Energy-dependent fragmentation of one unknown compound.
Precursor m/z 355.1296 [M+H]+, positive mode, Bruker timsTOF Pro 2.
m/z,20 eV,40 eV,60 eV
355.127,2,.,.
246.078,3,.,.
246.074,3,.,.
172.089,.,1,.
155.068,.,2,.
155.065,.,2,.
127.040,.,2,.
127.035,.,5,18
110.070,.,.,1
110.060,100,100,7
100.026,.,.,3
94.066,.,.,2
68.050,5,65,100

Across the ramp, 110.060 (C6H8NO+) is the base peak at the low end and 68.050 (C4H6N+) at the high end.
1. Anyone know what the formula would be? C17H20F2N2O2S
2. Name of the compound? N-[2-(3,4-difluorophenyl)propyl]-2-{[(3,5-dimethyl-1,2-oxazol-4-yl)methyl]sulfanyl}acetamide
3. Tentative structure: Cc1noc(C)c1CSCC(=O)NCC(C)c1ccc(F)c(F)c1
